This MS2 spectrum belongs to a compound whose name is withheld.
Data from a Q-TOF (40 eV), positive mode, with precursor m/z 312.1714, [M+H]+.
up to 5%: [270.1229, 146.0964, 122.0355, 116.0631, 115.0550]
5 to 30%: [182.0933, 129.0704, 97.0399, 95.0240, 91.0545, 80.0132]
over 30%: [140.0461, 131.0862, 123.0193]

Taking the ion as [M+H]+, the neutral mass is 312.1714 - 1.0073 = 311.1641 Da.
Taking C18H21N3O2 from the 24 candidates at 10 ppm (+2.4 ppm error, RDBE 10).
Fragment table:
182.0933 C8H12N3O2+, loss of C10H10
140.0461 C5H6N3O2+, loss of C13H16
131.0862 C10H11+, loss of C8H11N3O2
129.0704 C10H9+, loss of C8H13N3O2
123.0193 C5H3N2O2+, loss of C13H19N
97.0399 C4H5N2O+, loss of C14H17NO
95.0240 C4H3N2O+, loss of C14H19NO
91.0545 C7H7+, loss of C11H15N3O2; benzyl/tropylium
80.0132 C4H2NO+, loss of C14H20N2O
Proposed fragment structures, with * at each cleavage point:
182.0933 *NC(=O)c1ccc(=O)n(CCC)n1
140.0461 *NC(=O)c1ccc(=O)n(*)n1
131.0862 *C1CCCc2ccccc21
129.0704 *C1CCCc2ccccc21
In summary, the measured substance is CCCn1nc(C(=O)NC2CCCc3ccccc32)ccc1=O, of composition C18H21N3O2.
Stereochemistry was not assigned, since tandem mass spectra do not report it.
